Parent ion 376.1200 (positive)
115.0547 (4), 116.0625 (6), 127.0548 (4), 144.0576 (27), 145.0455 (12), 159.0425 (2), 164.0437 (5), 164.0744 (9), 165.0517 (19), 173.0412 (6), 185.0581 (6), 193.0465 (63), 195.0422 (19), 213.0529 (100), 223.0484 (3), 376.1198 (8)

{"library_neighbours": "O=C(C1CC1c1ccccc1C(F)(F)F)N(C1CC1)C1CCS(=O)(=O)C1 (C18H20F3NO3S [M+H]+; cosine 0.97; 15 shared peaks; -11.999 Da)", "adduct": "[M+H]+", "formula": "C17H20F3NO3S", "fragments": "213.0529 C11H8F3O+, 195.0422 C11H6F3+, 185.0581 C10H8F3+, 164.0744 C6H14NO2S+, 116.0625 C9H8+", "smiles": "CCN(C(=O)C1CC1c1ccccc1C(F)(F)F)C1CCS(=O)(=O)C1", "name": "N-(1,1-dioxo-1lambda6-thiolan-3-yl)-N-ethyl-2-[2-(trifluoromethyl)phenyl]cyclopropane-1-carboxamide", "instrument": "Bruker timsTOF Pro 2", "collision_energy": "stepped 20/40/60 eV", "ccs": "179.4"}
